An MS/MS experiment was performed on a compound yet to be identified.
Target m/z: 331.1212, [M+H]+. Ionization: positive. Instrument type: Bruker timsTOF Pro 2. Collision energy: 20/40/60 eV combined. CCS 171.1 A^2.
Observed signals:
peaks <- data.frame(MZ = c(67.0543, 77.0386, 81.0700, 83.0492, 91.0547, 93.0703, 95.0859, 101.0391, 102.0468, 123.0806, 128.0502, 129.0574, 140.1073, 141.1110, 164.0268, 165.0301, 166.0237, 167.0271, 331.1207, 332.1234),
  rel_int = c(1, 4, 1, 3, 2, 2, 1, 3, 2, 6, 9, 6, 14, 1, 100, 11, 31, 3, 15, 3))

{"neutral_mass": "330.1135", "fragments": "164.0268 C9H7ClN+; 140.1073 C8H14NO+; 129.0574 C9H7N+; 128.0502 C9H6N+; 123.0806 C8H11O+; 77.0386 C6H5+", "diagnostic_ions": "77.0386 = phenyl", "formula": "C18H19ClN2O2", "smiles": "C#CC(NC(=O)Cc1c[nH]c2cccc(Cl)c12)C1CCOCC1"}
